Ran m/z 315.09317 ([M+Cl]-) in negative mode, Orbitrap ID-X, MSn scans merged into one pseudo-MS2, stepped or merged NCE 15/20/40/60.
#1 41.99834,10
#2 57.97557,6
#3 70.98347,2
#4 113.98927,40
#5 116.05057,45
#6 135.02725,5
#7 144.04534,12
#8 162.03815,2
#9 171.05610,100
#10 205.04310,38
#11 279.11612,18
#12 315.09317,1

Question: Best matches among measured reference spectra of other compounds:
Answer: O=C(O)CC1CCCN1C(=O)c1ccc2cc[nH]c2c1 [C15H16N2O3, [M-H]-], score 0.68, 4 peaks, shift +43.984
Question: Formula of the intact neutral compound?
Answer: C14H20N2O2S
Question: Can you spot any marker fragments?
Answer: 41.99834 = cyanate
Question: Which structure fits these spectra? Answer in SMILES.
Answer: c1ccccc1CC(NC(=O)OC(C)(C)C)C(N)=S
